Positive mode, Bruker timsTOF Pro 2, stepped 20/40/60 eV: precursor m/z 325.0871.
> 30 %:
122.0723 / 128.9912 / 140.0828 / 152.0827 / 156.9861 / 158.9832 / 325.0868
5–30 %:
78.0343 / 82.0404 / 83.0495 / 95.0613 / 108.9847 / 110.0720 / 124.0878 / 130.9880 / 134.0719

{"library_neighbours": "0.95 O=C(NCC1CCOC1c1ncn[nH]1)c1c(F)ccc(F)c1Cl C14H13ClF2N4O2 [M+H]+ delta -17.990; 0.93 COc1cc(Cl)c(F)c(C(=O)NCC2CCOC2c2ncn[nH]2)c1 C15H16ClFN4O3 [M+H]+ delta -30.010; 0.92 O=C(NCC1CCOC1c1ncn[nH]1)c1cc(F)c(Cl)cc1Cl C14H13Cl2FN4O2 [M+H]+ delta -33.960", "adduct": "[M+H]+", "neutral_mass": "324.0789", "candidate_formulas": "C14H14ClFN4O2 (+2.8 ppm), C9H19F3N2O3S2 (+2.8 ppm), C13H14FN4O3P (+3.3 ppm); 85 CHNOPSFCl formulas within 10 ppm", "formula": "C14H14ClFN4O2", "precursor_ion": "C14H15ClFN4O2+", "fragments": "156.9861 C7H3ClFO+, 128.9912 C6H3ClF+, 83.0495 C5H7O+", "smiles": "C1CC(CNC(=O)c2cccc(Cl)c2F)C(c2ncn[nH]2)O1"}
